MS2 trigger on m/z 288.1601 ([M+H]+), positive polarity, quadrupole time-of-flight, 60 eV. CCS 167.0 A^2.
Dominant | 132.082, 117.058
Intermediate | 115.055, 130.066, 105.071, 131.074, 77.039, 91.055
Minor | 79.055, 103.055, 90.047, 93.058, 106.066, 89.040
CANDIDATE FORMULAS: C9H23ClFN5O2 (+1.4 ppm), C14H22FNO4 (-1.6 ppm), C17H21NO3 (+2.4 ppm), C15H23F2NS (+3.1 ppm); 16 CHNOPSFCl formulas within 10 ppm
FORMULA: C17H21NO3
FRAGMENTS: 132.082 C9H10N+, 117.058 C8H7N+, 115.055 C9H7+
DIAGNOSTIC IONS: 91.055 = benzyl/tropylium, 77.039 = phenyl
SMILES: O=C(O)C1CCN(C(=O)CCC2CCC2)c2ccccc21
